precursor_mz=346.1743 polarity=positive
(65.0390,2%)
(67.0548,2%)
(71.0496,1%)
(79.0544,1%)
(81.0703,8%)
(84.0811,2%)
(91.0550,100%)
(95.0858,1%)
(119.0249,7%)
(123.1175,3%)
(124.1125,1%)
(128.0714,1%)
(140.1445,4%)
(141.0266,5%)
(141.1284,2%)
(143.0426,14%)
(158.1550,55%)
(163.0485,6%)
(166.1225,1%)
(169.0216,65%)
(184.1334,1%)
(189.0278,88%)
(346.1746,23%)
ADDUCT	[M+H]+
FORMULA	C16H22F3N3O2
GROUPS	alcohol, urea, pyridine, pyrrolidine, trifluoromethyl
SMILES	c1nc(C(F)(F)F)ccc1NC(=O)N1CCCC1(CO)CC(C)C
INSTRUMENT	Bruker timsTOF Pro 2
COLLISION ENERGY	20/40/60 eV combined
CCS	178.6
